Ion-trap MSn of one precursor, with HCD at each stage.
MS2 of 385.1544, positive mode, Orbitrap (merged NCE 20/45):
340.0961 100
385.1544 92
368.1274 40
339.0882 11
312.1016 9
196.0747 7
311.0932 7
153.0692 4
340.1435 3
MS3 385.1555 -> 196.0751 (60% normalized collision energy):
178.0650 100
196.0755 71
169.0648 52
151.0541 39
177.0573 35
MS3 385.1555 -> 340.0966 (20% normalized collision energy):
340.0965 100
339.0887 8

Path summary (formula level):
C24H21N2O3+ -(C2H7N)-> C22H14NO3+
What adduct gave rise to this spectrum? [M+H]+
Elemental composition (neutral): C24H20N2O3
Enter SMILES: CCOc1cccc2cc(C(N)=O)c(=Nc3ccc(-c4ccccc4)cc3)oc12
